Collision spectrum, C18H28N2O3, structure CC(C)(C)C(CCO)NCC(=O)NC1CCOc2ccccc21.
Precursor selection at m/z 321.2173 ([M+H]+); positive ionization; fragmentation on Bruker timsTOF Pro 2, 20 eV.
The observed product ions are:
# Big peaks [30-100%]
133.066 [C9H9O+]	321.218 [C18H29N2O3+]
# Mid-size peaks [5-30%]
189.160 [C9H21N2O2+]
# Small peaks [0-5%]
75.056 [C2H7N2O+]	97.102 [C7H13+]	105.071 [C8H9+]	144.139 [C8H18NO+]	207.113 [C11H15N2O2+]
